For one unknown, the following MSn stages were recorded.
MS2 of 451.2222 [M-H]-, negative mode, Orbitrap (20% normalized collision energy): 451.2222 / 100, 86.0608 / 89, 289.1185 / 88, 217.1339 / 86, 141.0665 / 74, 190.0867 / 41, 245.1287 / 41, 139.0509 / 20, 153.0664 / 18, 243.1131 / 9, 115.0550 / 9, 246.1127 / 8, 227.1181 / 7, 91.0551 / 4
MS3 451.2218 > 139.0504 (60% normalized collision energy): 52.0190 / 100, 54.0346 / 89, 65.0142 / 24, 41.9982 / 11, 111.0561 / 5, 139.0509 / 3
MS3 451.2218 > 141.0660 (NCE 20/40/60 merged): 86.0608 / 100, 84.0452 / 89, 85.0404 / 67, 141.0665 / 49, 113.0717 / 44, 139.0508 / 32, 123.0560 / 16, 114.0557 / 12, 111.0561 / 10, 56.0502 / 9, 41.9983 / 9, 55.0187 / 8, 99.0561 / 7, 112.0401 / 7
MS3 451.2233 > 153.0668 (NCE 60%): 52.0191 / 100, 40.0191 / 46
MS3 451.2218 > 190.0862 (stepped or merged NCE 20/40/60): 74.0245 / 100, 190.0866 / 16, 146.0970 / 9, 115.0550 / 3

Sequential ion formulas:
C26H31N2O5- -(C20H24O3)-> C6H7N2O2-
C26H31N2O5- -(C20H22O3)-> C6H9N2O2-
C26H31N2O5- -(C19H22O3)-> C7H9N2O2-
C26H31N2O5- -(C15H19NO3)-> C11H12NO2-
Q: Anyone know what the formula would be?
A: C26H32N2O5
Q: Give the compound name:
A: Delapril
Q: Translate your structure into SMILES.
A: CCOC(=O)C(CCc1ccccc1)NC(C)C(=O)N(CC(=O)O)C1Cc2ccccc2C1
